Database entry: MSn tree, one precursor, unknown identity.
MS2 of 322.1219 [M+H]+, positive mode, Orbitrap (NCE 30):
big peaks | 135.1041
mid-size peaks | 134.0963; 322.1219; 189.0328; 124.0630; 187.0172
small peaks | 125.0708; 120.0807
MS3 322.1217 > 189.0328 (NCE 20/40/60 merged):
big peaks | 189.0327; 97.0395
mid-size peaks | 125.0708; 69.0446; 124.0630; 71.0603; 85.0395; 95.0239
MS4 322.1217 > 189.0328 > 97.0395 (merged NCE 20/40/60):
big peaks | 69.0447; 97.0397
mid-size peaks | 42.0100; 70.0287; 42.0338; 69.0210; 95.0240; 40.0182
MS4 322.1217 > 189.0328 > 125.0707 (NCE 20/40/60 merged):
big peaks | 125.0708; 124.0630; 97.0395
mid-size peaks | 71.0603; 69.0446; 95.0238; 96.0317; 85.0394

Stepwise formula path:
C15H20N3O3S+ -(C9H11N)-> C6H9N2O3S+ -(C2H4O2S)-> C4H5N2O+
C15H20N3O3S+ -(C9H11N)-> C6H9N2O3S+ -(O2S)-> C6H9N2O+
1. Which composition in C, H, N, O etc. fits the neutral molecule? C15H19N3O3S
2. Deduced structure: Cc1cccc(N(C)S(=O)(=O)c2cnn3c2OCCC3)c1C
3. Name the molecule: N-(2,3-dimethylphenyl)-N-methyl-5H,6H,7H-pyrazolo[3,2-b][1,3]oxazine-3-sulfonamide
